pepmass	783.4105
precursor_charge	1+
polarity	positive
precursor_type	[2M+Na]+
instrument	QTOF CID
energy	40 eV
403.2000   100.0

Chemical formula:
C23H28N2O3
Hydrogen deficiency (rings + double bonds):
11
